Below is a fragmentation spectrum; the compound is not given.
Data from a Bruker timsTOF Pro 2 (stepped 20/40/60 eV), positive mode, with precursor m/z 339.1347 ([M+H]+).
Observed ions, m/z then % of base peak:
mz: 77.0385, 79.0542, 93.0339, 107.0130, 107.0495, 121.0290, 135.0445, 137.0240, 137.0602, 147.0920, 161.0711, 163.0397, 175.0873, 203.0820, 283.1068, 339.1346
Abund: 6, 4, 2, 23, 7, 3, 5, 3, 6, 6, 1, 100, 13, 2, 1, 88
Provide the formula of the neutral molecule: C19H18N2O4. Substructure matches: amide, lactam, benzene ring. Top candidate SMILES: CN1C(=O)CCc2cc(NC(=O)c3cccc4c3OCCO4)ccc21.
